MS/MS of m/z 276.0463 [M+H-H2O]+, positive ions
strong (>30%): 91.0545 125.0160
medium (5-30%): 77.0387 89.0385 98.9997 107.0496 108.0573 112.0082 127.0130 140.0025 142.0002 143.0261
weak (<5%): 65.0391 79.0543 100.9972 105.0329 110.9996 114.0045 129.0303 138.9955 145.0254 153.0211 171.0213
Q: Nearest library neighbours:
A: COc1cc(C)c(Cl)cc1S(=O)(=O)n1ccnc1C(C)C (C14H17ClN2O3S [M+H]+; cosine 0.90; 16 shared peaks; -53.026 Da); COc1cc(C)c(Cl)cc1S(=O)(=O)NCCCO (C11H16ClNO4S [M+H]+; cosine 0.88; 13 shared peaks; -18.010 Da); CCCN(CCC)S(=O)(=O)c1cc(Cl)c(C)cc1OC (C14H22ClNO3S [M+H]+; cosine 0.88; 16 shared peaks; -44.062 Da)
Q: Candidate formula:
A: C11H16ClNO4S
Q: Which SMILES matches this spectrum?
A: Clc1cc(S(=O)(=O)NCC(C)O)c(OC)cc1C
Q: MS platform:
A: Bruker timsTOF Pro 2
Q: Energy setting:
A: 40 eV
Q: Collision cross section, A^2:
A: 157.7
